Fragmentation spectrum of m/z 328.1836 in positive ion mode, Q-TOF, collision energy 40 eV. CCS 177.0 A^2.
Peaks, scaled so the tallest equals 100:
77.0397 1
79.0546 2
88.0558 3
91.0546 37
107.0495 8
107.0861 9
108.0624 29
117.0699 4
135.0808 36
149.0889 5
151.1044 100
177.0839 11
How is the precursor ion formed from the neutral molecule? [M+H]+. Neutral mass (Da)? 327.1758. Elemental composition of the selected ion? C16H24F2N3O2+. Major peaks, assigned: 177.0839 C7H11F2N2O+, 151.1044 C6H13F2N2+, 135.0808 C9H11O+, 108.0624 C4H8F2N+, 91.0546 C7H7+. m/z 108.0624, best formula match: C4H8F2N+. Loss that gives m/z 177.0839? C9H13NO. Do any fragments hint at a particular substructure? 91.0546 = benzyl/tropylium. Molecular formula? C16H23F2N3O2. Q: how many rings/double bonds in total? 6. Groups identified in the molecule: tertiary amine; urea; benzene ring; piperazine. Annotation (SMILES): CCOc1ccccc1CNC(=O)N1CCN(CC(F)F)CC1.
